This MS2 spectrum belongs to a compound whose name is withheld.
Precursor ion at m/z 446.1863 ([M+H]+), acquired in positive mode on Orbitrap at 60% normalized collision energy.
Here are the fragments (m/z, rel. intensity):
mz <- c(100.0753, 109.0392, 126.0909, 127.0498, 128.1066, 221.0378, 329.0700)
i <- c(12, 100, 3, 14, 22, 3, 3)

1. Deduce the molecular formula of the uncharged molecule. C21H27N5O4S
2. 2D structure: COc1ccc(OC)c2sc(N(CCCN3CCOCC3)C(=O)c3ccn(C)n3)nc12
